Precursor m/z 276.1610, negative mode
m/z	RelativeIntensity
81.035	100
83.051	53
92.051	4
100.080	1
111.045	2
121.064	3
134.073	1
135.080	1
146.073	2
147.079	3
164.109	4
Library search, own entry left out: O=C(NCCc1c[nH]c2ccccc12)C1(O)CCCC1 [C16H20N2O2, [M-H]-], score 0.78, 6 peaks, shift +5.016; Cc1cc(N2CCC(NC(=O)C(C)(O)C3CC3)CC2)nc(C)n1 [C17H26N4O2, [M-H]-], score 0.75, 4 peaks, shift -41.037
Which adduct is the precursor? [M-H]-
Which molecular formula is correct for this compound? C16H23NO3
Structure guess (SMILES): c1c(CCNC(=O)C2(O)CCCC2)cc(C)c(O)c1C
MS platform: Bruker timsTOF Pro 2
CE: 60 eV
Collision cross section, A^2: 166.7
